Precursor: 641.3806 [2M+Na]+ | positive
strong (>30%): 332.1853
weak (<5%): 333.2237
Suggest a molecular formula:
C18H23N5
Q: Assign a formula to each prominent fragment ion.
332.1853 C18H23N5Na+
Instrument:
Bruker timsTOF Pro 2
Energy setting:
40 eV
Collision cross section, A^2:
247.4
